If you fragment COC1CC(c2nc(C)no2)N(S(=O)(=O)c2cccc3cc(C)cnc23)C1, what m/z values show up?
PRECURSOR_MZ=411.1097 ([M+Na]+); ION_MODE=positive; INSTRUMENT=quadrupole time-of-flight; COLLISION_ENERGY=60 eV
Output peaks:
115.055:543 142.065:999 143.064:52 182.093:77 206.031:40 209.100:77 209.106:189 209.110:34
